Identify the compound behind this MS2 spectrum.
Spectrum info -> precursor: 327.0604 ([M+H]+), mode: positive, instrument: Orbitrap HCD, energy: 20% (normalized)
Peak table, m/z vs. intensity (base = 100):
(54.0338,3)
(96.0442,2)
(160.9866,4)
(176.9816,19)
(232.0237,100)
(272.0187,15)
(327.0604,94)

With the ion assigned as [M+H]+, the free molecule has mass 327.0604 - 1.0073 = 326.0531.
Got 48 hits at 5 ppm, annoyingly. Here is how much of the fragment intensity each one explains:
C11H11ClN6O4 +0.3 ppm, 100%
C14H12F2N2O3S -1.7 ppm, 100%
C16H10N2O6 -2.3 ppm, 100%
The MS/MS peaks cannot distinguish C14H12F2N2O3S from C16H10N2O6. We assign C14H12F2N2O3S (-1.7 ppm error, RDBE 9).
MS2 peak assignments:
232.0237 C9H8F2NO2S+, loss of C5H5NO
176.9816 C6H3F2O2S+, loss of C8H10N2O
160.9866 C6H3F2OS+, loss of C8H10N2O2
54.0338 C3H4N+, loss of C11H9F2NO3S
Candidate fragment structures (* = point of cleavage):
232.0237 *C1CN(S(=O)(=O)c2cc(F)cc(F)c2)C1
176.9816 *S(=O)(=O)c1cc(F)cc(F)c1
54.0338 *C1CN(*)C1
The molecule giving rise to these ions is O=S(=O)(c1cc(F)cc(F)c1)N1CC(Oc2ccncc2)C1 (C14H12F2N2O3S).
